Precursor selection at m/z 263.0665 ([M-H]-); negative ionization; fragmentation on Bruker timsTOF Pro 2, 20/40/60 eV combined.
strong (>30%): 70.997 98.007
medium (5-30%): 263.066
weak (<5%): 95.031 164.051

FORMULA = C13H13FN2OS
FRAGMENTS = 164.051 C9H7FNO-, 98.007 C4H4NS-
SMILES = Fc1ccc(C(C)NC(=O)c2scnc2C)cc1
NAME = N-[1-(4-fluorophenyl)ethyl]-4-methyl-1,3-thiazole-5-carboxamide
